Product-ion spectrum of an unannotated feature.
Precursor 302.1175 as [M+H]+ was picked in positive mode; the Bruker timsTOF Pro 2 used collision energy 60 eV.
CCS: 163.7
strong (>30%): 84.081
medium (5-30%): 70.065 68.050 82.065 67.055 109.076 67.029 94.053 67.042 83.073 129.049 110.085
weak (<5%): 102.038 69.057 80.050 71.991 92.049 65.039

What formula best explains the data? C12H19N3O4S. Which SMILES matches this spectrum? CC(C)c1nc(S(=O)(=O)N2C(C)CCC2C(=O)O)c[nH]1.
